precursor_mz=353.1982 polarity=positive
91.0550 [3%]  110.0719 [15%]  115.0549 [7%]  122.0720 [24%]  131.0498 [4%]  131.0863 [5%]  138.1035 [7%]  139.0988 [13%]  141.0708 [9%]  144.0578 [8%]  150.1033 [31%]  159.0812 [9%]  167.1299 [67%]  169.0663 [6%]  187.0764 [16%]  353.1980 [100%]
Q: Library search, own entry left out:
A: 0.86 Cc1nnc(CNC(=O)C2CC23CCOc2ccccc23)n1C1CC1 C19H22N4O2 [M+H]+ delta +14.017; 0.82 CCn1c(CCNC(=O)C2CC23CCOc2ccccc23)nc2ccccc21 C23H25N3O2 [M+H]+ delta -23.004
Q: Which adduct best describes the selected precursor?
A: [M+H]+
Q: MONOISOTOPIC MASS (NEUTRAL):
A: 352.1899
Q: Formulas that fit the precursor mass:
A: C15H27F3N4S (+0.2 ppm), C20H24N4O2 (+2.8 ppm), C13H21FN10O (+7.2 ppm), C17H25F5N2 (-8.1 ppm); 39 CHNOPSFCl formulas within 10 ppm
Q: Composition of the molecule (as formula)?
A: C20H24N4O2
Q: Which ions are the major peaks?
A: 187.0764 C12H11O2+, 167.1299 C8H15N4+, 150.1033 C8H12N3+, 122.0720 C6H8N3+, 110.0719 C5H8N3+
Q: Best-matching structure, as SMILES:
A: Cn1c(CNC(=O)C2CC23CCOc2ccccc23)nnc1C1CCC1
Q: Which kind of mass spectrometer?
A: Bruker timsTOF Pro 2
Q: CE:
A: stepped 20/40/60 eV
